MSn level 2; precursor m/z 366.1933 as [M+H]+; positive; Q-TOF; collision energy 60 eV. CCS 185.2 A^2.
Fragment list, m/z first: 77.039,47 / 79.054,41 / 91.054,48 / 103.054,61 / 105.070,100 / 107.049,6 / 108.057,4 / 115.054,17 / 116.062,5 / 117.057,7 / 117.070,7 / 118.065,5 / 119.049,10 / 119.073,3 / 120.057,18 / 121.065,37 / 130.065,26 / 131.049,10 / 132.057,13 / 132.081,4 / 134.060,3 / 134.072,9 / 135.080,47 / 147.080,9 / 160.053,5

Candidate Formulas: C12H25ClFN9O (+1.5 ppm), C20H23N5O2 (+2.3 ppm), C12H24F5N5O2 (+2.8 ppm), C19H27NO6 (+6.0 ppm), C17H33ClNO3P (-7.2 ppm); 40 CHNOPSFCl formulas within 10 ppm
Formula: C20H23N5O2
Smiles: COc1ccc(CCNC(=O)Cn2nnc(Cc3ccc(C)cc3)n2)cc1
